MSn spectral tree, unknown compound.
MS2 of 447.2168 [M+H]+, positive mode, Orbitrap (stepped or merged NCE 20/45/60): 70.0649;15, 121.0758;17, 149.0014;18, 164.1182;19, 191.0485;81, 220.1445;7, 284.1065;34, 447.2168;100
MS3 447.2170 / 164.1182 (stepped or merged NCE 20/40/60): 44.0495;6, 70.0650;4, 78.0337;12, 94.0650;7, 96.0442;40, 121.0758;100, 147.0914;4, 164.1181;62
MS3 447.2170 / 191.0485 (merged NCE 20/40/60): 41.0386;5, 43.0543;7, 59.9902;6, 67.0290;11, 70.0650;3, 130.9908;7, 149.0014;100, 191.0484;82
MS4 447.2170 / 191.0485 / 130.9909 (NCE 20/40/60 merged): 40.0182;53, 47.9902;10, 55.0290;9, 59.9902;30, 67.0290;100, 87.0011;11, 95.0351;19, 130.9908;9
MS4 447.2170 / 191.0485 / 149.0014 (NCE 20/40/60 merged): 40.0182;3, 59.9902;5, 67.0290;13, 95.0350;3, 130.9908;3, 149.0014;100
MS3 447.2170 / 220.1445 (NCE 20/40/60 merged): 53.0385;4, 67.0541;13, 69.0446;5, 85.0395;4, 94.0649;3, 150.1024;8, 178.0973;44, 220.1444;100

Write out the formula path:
C21H31N6O3S+, minus C12H17N3O3S gives C9H14N3+
C21H31N6O3S+, minus C15H20N4 gives C6H11N2O3S+, minus C3H8O gives C3H3N2O2S+
C21H31N6O3S+, minus C15H20N4 gives C6H11N2O3S+, minus C3H6 gives C3H5N2O3S+
C21H31N6O3S+, minus C9H13N3O2S gives C12H18N3O+
Identify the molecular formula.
C21H30N6O3S
Best-matching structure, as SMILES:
CC(C)n1cnc(S(=O)(=O)N2CCCC(C(=O)N3CCN(c4ccccn4)CC3)C2)c1
Putative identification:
1-(1-{[1-(PROPAN-2-YL)-1H-IMIDAZOL-4-YL]SULFONYL}PIPERIDINE-3-CARBONYL)-4-(PYRIDIN-2-YL)PIPERAZINE
